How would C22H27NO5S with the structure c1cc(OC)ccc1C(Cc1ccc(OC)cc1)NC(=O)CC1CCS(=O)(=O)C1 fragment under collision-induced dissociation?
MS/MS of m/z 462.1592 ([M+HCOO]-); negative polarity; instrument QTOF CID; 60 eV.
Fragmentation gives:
63.9627 19 O2S-
64.9702 3 HO2S-
106.0415 14 C7H6O-
110.0612 4 C6H8NO-
119.0378 7
120.0453 36
134.0615 2 C8H8NO-
216.1024 49 C13H14NO2-
280.0650 100 C13H14NO4S-
Ion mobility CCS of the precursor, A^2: 210.4
